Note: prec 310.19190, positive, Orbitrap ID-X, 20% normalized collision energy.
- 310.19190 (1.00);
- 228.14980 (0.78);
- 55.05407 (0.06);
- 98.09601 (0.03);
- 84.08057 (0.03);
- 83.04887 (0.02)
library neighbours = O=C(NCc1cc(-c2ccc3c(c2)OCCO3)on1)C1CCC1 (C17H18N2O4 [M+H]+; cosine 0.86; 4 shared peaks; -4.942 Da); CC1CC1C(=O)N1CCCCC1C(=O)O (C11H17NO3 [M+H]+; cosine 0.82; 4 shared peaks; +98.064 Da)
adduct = [M+H]+
candidate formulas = C19H23N3O (+1.7 ppm), C16H24FN3O2 (-2.0 ppm), C11H27N5O3S (+3.8 ppm), C9H24FN9S (-4.3 ppm); 8 CHNOPSFCl formulas within 5 ppm
formula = C19H23N3O
precursor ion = C19H24N3O+
diagnostic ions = 84.08057 = tetrahydropyridinium (piperidine type)
smiles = O=C(C1CCC1)N1CCC(c2cnn(-c3ccccc3)c2)CC1
name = 1-CYCLOBUTANECARBONYL-4-(1-PHENYL-1H-PYRAZOL-4-YL)PIPERIDINE
